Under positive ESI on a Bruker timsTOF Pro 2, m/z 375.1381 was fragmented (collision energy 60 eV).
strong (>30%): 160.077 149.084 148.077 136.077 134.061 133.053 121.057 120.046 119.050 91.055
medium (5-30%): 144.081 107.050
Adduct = [M+H]+
Candidate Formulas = C19H22N2O4S (+2.1 ppm), C22H19ClN4 (+2.7 ppm), C21H23ClO4 (+6.2 ppm); 116 CHNOPSFCl formulas within 10 ppm
Formula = C19H22N2O4S
Precursor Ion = C19H23N2O4S+
Groups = methoxy; aniline nitrogen; sulfonamide; benzene ring; pyrrolidine
Smiles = COc1ccccc1N1CCC(NS(=O)(=O)c2ccc3c(c2)CCO3)C1
